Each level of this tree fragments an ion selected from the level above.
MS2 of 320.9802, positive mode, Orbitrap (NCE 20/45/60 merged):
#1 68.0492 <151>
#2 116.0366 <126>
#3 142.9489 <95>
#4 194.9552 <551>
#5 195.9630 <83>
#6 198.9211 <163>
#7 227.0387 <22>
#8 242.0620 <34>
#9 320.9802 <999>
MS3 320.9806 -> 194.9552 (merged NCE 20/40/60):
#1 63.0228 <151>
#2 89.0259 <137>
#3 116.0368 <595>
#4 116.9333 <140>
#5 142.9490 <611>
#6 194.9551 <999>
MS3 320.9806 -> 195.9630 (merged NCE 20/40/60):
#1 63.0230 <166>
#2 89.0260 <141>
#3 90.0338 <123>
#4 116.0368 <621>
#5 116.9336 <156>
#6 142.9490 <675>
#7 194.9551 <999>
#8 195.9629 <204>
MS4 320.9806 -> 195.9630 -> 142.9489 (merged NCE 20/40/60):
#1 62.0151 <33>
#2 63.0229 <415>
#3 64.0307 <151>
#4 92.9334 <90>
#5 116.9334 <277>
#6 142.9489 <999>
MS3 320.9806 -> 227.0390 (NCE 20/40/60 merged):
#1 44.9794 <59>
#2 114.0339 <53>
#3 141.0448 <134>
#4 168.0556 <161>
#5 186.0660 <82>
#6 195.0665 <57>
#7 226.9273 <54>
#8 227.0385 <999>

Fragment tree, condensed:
C12H10BrN4S+ -(CH3Br)-> C11H7N4S+
1. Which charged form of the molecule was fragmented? [M+H]+
2. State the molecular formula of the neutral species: C12H9BrN4S
3. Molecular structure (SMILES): Brc1ccc(-c2nn3c(C4CC4)nnc3s2)cc1
4. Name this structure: 6-(4-bromophenyl)-3-cyclopropyl[1,2,4]triazolo[3,4-b][1,3,4]thiadiazole
